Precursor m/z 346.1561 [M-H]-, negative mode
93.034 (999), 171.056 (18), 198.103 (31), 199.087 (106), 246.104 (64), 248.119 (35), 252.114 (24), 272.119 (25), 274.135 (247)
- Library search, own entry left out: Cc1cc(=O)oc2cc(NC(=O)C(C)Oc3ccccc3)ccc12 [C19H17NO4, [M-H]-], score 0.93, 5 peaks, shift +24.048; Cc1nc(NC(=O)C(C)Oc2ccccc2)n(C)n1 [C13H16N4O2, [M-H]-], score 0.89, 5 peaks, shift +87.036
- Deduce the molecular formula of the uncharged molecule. C21H21N3O2
- Assign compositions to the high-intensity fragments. 274.135 C18H16N3-; 248.119 C16H14N3-; 246.104 C16H12N3-; 198.103 C12H12N3-; 93.034 C6H5O-
- Putative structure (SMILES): n1cc(-c2cccc(NC(=O)C(C)Oc3ccccc3)c2)n2c1CCC2
- Which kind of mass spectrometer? Orbitrap ID-X
- Collision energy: NCE 60
